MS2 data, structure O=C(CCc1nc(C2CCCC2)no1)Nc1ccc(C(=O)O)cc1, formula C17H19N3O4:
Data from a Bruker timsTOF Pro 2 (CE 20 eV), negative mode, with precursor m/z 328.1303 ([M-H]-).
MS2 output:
strong (>30%): 146.0611 [C9H8NO-] 190.0512 [C10H8NO3-] 328.1312 [C17H18N3O4-]
medium (5-30%): 147.0452 [C9H7O2-] 189.0661 [C10H9N2O2-] 215.0465 215.0694 233.0566
weak (<5%): 136.0395 [C7H6NO2-] 148.0400 [C8H6NO2-] 174.0555 [C10H8NO2-] 242.1197 270.1002 [C15H14N2O3-]
CCS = 189.0
